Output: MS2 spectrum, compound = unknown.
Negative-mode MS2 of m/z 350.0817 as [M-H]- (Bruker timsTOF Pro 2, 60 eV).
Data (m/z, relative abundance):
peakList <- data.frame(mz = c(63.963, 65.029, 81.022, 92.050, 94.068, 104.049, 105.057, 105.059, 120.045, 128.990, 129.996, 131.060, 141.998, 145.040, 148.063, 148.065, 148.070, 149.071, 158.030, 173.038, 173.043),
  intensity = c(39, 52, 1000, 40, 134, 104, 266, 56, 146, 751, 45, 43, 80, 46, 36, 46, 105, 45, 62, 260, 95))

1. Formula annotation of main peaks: 141.998 C5H4NO2S-, 128.990 C4H3NO2S-, 81.022 C4H3NO-
2. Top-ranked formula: C15H17N3O5S
3. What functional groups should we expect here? carboxylic acid; amide; aniline nitrogen; sulfonamide; benzene ring
4. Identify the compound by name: 4-[(4-carbamoylphenyl)(methyl)sulfamoyl]-1-ethyl-1H-pyrrole-2-carboxylic acid
5. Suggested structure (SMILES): CCn1cc(S(=O)(=O)N(C)c2ccc(C(N)=O)cc2)cc1C(=O)O
